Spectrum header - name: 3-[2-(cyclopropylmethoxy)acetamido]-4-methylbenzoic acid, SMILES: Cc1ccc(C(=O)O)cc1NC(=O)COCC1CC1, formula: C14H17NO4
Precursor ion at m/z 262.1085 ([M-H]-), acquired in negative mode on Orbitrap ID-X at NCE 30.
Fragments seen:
106.066 100
111.045 3
162.056 5
164.071 9
218.118 32
262.108 6
